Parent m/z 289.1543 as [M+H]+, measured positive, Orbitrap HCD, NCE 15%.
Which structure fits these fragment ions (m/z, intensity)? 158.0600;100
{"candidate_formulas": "C14H22F2N2S (-0.5 ppm), C13H24ClF3O (+0.9 ppm), C16H20N2O3 (-1.3 ppm), C11H20F4N2O2 (+3.2 ppm); 13 CHNOPSFCl formulas within 5 ppm", "formula": "C16H20N2O3", "fragments": "158.0600 C10H8NO+", "class": "Organic acids and derivatives / Carboxylic acids and derivatives", "smiles": "CC(C)CC(NC(=O)c1ccc2ccn(C)c2c1)C(=O)O"}
